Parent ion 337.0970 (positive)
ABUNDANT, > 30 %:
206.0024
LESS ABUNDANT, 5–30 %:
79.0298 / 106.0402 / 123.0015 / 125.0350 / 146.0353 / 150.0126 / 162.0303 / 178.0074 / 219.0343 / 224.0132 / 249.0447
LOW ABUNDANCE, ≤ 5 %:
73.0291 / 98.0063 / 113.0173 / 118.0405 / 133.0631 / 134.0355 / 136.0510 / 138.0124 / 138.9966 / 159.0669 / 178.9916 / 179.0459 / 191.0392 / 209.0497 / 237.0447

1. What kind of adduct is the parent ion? [M+H]+
2. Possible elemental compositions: C22H12N2O2 (-0.5 ppm), C14H22ClO5P (+1.1 ppm), C14H16N4O4S (+1.5 ppm), C15H9FN8O (+4.1 ppm), C11H20N4O4S2 (-8.6 ppm); 94 CHNOPSFCl formulas within 10 ppm
3. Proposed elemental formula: C14H16N4O4S
4. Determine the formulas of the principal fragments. 206.0024 C8H4N3O2S+, 178.0074 C7H4N3OS+, 150.0126 C6H4N3S+, 123.0015 C5H3N2S+, 79.0298 C4H3N2+
5. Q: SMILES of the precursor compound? CCOC(=O)CCN(C)C(=O)c1coc(Sc2ncccn2)n1
6. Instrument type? Bruker timsTOF Pro 2
7. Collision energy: 40 eV
8. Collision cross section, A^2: 175.2
